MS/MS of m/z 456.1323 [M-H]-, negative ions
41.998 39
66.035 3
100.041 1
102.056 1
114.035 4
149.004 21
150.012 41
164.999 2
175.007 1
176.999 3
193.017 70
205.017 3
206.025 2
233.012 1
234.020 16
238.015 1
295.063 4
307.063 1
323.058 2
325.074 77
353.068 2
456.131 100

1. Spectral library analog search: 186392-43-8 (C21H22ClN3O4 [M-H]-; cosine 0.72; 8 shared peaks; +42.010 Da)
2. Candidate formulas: C15H27F4NO8S (+0.5 ppm), C23H24ClN3O5 (-1.9 ppm), C17H29Cl2N3O7 (+2.9 ppm), C17H27F3N3O4PS (-3.5 ppm); 134 CHNOPSFCl formulas within 5 ppm
3. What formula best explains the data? C23H24ClN3O5
4. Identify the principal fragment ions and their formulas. 325.074 C18H14ClN2O2-, 193.017 C9H6ClN2O-, 150.012 C8H5ClN-, 149.004 C8H4ClN-, 41.998 CNO-
5. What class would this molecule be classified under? Organoheterocyclic compounds > Indoles and derivatives > Indolecarboxylic acids and derivatives
6. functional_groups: amide; alcohol; benzene ring; indole; pyrrolidine; aryl chloride
7. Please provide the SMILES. O=C(NC(Cc1ccccc1)C(O)C(=O)N1CC(O)C(O)C1)c1cc2cc(Cl)ccc2[nH]1
8. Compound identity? Ingliforib
9. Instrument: Orbitrap ID-X, MSn scans merged into one pseudo-MS2
10. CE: stepped or merged NCE 20/30/40/60
